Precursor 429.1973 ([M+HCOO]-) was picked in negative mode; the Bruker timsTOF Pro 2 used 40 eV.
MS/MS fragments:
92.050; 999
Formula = C21H28N4OS
Fragments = 92.050 C6H6N-
Name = 3-{1-[(2-cyclopentyl-1,3-thiazol-5-yl)methyl]piperidin-4-yl}-1-phenylurea
Smiles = c1cccc(NC(=O)NC2CCN(Cc3cnc(C4CCCC4)s3)CC2)c1
